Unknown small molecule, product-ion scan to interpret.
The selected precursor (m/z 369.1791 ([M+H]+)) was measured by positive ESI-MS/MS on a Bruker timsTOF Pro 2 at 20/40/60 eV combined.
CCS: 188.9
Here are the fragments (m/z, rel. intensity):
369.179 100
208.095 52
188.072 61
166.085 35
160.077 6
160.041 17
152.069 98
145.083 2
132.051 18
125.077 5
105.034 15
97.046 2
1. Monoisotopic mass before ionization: 368.1712
2. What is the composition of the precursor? C19H24F3N2O2+
3. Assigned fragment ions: 208.095 C9H13F3NO+, 188.072 C11H10NO2+, 160.041 C9H6NO2+, 152.069 C6H9F3N+
4. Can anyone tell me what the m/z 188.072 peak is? C11H10NO2+
5. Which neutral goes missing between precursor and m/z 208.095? C10H11NO
6. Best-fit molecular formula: C19H23F3N2O2
7. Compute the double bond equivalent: 8
8. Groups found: amide, benzene ring, indole, piperidine, trifluoromethyl
9. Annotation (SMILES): CCOc1ccc2cc(C(=O)N3CCC(C(F)(F)F)C(C)(C)C3)[nH]c2c1
